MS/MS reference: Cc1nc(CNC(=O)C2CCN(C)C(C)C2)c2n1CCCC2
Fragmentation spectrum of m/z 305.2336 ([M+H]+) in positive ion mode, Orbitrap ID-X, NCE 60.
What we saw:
mz[55.054]=47 "C4H7+"
mz[80.049]=20 "C5H6N+"
mz[81.069]=79 "C6H9+"
mz[91.054]=29 "C7H7+"
mz[108.080]=66 "C7H10N+"
mz[121.076]=24 "C7H9N2+"
mz[140.107]=37 "C8H14NO+"
mz[149.107]=999 "C9H13N2+"
